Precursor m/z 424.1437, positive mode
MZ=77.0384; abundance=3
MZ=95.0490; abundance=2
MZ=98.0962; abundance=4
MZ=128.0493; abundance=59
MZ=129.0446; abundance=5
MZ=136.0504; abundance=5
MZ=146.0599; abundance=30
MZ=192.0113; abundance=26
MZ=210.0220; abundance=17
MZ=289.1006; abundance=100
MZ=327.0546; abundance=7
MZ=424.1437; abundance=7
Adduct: [M+H]+
Candidate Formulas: C21H21N5O3S (-0.2 ppm), C14H27F2NO9S (-2.4 ppm), C11H30N5O6PS2 (-2.6 ppm), C18H22FN5O4S (-2.9 ppm); 89 CHNOPSFCl formulas within 5 ppm
Formula: C21H21N5O3S
Fragments: 289.1006 C15H17N2O2S+; 192.0113 C9H6NO2S+; 136.0504 C6H6N3O+; 128.0493 C9H6N+; 98.0962 C6H12N+
Smiles: O=S(=O)(c1cccc2cccnc12)N1CCC(COc2ccc3nccn3n2)CC1
Instrument: Orbitrap ID-X, MSn scans merged into one pseudo-MS2
Collision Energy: stepped or merged NCE 20/30/40/60
